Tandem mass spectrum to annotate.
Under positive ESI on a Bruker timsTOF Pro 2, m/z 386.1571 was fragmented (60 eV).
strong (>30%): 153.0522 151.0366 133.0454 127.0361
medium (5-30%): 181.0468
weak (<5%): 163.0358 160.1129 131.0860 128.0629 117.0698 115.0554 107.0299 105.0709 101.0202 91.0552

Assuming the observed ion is [M+H]+, M is 386.1571 - 1.0073 = 385.1498 Da.
Neutral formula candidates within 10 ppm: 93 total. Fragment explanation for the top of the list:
C19H22F3NO4 -0.7 ppm, 100%
C22H21F2NO3 +2.3 ppm, 100%
C20H23F4NS +2.8 ppm, 100%
C14H20FN7O5 -3.0 ppm, 100%
C19H22F3NO4 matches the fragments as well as C22H21F2NO3; still, the formula is C22H21F2NO3 (+2.3 ppm, RDBE 12).
Subformula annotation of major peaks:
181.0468 C10H7F2O+, loss of C12H15NO2
153.0522 C9H7F2+, loss of C13H15NO3
151.0366 C9H5F2+, loss of C13H17NO3
127.0361 C7H5F2+, loss of C15H17NO3
So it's O=C(C1CC1c1cc(F)ccc1F)N1CCC(C(=O)O)(c2ccccc2)CC1, which fits C22H21F2NO3.
Can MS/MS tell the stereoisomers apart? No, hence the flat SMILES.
